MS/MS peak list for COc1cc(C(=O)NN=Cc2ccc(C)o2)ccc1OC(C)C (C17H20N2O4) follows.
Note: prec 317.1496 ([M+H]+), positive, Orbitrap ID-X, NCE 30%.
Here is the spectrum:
151.0387:100
108.0441:32
193.0859:26
275.1033:10
317.1477:10
125.0596:4
193.0617:4
